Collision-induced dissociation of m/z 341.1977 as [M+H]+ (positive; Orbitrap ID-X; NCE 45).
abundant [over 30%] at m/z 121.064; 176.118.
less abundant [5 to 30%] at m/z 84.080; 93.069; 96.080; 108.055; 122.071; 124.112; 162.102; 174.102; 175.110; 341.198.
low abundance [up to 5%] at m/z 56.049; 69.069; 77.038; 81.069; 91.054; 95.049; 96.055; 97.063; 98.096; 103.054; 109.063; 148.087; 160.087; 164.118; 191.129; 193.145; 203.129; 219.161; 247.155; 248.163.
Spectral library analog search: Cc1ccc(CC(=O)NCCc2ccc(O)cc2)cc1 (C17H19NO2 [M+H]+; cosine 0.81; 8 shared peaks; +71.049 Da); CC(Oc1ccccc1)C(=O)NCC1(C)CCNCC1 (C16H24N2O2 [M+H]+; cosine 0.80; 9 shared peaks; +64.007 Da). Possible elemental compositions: C16H33FO2S2 (-0.5 ppm), C10H26FN8O2P (+1.1 ppm), C19H24N4O2 (+1.5 ppm), C9H22F2N10O2 (+2.6 ppm); 18 CHNOPSFCl formulas within 5 ppm. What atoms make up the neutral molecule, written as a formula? C19H24N4O2. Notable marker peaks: 84.080 = tetrahydropyridinium (piperidine type). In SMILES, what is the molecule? c1ccccc1OC(C)C(=O)NCC1CCN(c2cnccn2)CC1.
